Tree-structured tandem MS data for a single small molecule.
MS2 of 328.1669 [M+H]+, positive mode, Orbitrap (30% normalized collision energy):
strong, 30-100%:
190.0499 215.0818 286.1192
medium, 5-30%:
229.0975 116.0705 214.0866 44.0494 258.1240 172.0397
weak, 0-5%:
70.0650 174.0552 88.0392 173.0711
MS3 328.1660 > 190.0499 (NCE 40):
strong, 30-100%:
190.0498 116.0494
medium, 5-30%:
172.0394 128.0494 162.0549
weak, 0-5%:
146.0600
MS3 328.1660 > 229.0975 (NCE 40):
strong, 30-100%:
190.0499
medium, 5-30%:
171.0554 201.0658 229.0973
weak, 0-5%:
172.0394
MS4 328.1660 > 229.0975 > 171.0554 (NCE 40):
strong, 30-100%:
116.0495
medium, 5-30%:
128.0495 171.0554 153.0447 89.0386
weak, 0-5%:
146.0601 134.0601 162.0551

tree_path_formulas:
C18H22N3O3+ -(C5H9NO)-> C13H13N2O2+ -(C3H6O)-> C10H7N2O+
formula	C18H21N3O3
smiles	CCCOc1nc2ccccc2cc1C(=O)N1CCCNC(=O)C1
